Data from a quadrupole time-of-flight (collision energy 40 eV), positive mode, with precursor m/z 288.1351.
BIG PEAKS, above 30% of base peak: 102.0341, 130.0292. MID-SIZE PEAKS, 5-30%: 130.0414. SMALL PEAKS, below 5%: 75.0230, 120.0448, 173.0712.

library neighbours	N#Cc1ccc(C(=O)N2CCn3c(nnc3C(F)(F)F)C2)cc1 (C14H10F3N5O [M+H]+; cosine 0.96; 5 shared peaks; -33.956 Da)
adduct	[M+H]+
formula	C15H17N3O3
fragments	130.0292 C8H4NO+; 102.0341 C7H4N+
smiles	CCOC(=O)N1CCN(C(=O)c2cccc(C#N)c2)CC1
